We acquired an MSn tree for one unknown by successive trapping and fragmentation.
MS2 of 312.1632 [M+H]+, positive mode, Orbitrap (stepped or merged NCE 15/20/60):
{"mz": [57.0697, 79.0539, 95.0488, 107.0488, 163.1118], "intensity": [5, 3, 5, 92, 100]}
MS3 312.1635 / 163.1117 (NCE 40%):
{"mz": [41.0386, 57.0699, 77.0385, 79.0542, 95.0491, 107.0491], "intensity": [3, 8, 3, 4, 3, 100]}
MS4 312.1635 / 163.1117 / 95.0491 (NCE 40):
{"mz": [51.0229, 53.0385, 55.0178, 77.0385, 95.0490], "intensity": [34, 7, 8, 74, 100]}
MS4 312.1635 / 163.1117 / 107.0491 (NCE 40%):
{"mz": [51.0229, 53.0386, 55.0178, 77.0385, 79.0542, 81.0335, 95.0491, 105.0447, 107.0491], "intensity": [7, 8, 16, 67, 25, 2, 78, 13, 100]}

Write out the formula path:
C16H26NO3S+, minus C5H11NO2S gives C11H15O+, minus C5H8 gives C6H7O+
C16H26NO3S+, minus C5H11NO2S gives C11H15O+, minus C4H8 gives C7H7O+
{"formula": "C16H25NO3S", "smiles": "N(Cc1ccc(OCCCC)cc1)C1(C)CCS(=O)(=O)C1"}
